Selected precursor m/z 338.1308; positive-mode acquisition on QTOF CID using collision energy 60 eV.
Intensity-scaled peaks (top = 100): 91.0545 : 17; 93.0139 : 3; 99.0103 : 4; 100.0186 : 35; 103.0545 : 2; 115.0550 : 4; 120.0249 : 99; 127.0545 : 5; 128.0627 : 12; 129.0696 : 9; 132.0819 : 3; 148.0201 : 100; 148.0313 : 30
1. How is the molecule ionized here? [M+H]+
2. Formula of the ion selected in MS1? C19H17FN3O2+
3. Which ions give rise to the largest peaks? 148.0201 C8H3FNO+; 129.0696 C10H9+; 127.0545 C10H7+; 120.0249 C7H3FN+; 100.0186 C7H2N+; 99.0103 C7HN+; 93.0139 C6H2F+; 91.0545 C7H7+
4. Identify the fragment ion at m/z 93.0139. C6H2F+
5. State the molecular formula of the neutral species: C19H16FN3O2
6. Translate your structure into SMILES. N#Cc1ccc(F)c(C(=O)NC2CCC(=O)NC2c2ccccc2)c1
